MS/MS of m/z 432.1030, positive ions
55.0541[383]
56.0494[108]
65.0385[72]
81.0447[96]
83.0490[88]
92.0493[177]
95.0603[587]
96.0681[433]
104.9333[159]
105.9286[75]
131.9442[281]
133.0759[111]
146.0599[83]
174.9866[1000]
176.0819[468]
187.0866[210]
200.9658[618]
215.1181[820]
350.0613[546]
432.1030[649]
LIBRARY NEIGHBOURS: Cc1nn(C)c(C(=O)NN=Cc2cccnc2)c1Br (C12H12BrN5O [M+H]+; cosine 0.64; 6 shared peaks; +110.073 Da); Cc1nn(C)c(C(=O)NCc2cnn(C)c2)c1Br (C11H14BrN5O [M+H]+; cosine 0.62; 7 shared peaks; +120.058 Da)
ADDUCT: [M+H]+
NEUTRAL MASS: 431.0957
FORMULA: C19H22BrN5O2
FRAGMENTS: 215.1181 C13H15N2O+; 200.9658 C6H6BrN2O+; 174.9866 C5H8BrN2+
GROUPS: amide, benzene ring, pyrazole, aryl bromide
SMILES: CC(=NNC(=O)c1c(Br)c(C)nn1C)c1cccc(NC(=O)C2CCC2)c1
INSTRUMENT: Orbitrap ID-X, MSn scans merged into one pseudo-MS2
COLLISION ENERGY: NCE 20/30/40/60 merged
